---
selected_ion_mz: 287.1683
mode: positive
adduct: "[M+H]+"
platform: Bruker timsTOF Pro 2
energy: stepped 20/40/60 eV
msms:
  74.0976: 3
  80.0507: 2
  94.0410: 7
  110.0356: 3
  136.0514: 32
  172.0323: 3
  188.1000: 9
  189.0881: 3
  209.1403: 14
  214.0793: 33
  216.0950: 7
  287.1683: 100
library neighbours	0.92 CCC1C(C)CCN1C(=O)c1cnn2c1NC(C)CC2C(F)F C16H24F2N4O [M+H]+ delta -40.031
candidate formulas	C15H24ClFN2 (-0.6 ppm), C13H20F2N4O (+1.8 ppm), C13H23FN4S (-6.0 ppm), C8H23FN6O2S (+8.0 ppm); 11 CHNOPSFCl formulas within 10 ppm
formula	C13H20F2N4O
fragments	216.0950 C9H12F2N3O+, 214.0793 C9H10F2N3O+, 209.1403 C10H17N4O+, 188.1000 C8H12F2N3+, 136.0514 C6H6N3O+
rdbe	5
smiles	CCN(CC)C(=O)c1cnn2c1NC(C)CC2C(F)F
